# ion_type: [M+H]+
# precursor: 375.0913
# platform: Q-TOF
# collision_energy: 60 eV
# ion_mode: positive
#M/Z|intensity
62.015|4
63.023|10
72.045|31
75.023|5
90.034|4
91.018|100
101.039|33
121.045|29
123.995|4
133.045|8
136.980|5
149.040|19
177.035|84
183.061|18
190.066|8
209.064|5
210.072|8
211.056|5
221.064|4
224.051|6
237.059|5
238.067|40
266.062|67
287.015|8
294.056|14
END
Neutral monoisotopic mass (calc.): 374.0833. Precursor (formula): C19H17ClFN2O3+. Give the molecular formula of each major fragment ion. 266.062 C16H9FNO2+, 238.067 C15H9FNO+, 177.035 C10H6FO2+. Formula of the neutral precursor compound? C19H16ClFN2O3. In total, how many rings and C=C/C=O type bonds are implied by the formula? 12. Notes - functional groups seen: amide, benzene ring, furan, aryl fluoride, aryl chloride. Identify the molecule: N-[2-chloro-5-(dimethylcarbamoyl)phenyl]-7-fluoro-3-methyl-1-benzofuran-2-carboxamide. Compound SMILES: Cc1c(C(=O)Nc2cc(C(=O)N(C)C)ccc2Cl)oc2c(F)cccc12.
